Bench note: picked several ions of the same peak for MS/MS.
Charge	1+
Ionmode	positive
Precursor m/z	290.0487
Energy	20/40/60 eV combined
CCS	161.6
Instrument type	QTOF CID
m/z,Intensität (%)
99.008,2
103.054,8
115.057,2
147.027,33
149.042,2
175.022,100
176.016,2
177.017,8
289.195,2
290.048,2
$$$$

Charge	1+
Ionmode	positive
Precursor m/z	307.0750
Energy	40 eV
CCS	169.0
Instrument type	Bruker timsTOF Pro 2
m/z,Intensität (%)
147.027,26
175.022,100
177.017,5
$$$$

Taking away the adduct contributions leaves 306.0680 from 290.0487 as [M+H-NH3]+, 306.0677 from 307.0750 as [M+H]+.
Formula	C14H14N2O4S
Fragments	from the [M+H]+ precursor, 175.022 C10H7OS+; 147.027 C9H7S+
Smiles	Cc1c(C(=O)NC(CC(N)=O)C(=O)O)sc2ccccc12
